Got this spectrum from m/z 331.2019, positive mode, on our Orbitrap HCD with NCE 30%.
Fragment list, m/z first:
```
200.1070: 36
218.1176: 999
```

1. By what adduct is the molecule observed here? [M+H]+
2. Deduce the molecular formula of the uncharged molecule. C19H26N2O3
3. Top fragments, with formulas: 218.1176 C13H16NO2+, 200.1070 C13H14NO+
4. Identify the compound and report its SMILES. CC(C(=O)NC1CCCC1)N1CC(C(=O)O)C(c2ccccc2)C1
